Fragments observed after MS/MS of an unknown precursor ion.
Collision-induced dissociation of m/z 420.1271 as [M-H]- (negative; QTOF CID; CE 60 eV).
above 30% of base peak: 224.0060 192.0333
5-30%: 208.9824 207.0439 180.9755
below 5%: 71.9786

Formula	C19H24ClN5O2S
Groups	amide, imide, urea, thioether, benzene ring, aryl chloride
Smiles	O=C(NC(=O)CSc1nnc(-c2ccccc2Cl)n1C)NC1CCCCC1C
